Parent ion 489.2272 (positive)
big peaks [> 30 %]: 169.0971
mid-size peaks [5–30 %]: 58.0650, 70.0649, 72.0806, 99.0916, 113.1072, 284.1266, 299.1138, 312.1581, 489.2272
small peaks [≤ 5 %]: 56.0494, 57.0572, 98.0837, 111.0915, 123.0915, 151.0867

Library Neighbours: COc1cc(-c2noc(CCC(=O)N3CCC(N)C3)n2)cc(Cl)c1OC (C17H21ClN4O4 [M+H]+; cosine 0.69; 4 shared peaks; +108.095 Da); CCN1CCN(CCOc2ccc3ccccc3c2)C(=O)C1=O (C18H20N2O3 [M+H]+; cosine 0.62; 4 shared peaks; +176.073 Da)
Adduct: [M+H]+
Candidate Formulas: C18H33ClN10O2S (+0.4 ppm), C23H32N6O4S (-1.3 ppm), C16H35ClFN8O4P (+1.6 ppm), C25H32F4O5 (+2.7 ppm); 124 CHNOPSFCl formulas within 5 ppm
Formula: C23H32N6O4S
Fragments: 113.1072 C6H13N2+, 99.0916 C5H11N2+, 72.0806 C4H10N+, 70.0649 C4H8N+, 58.0650 C3H8N+
Class: Benzenesulfonamides
Smiles: CCCc1nc(C)c2c(=O)nc(-c3cc(S(=O)(=O)N4CCN(CC)CC4)ccc3OCC)[nH]n12
Instrument: Orbitrap ID-X
Collision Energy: stepped or merged NCE 20/45/60
